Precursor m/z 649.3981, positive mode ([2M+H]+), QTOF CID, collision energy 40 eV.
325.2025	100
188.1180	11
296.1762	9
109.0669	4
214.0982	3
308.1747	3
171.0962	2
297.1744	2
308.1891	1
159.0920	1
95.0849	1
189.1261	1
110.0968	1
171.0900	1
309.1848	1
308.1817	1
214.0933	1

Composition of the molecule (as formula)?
C19H24N4O
Molecular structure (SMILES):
O=C(NCCc1ccnn1-c1ccccc1)C1NCC12CCCC2
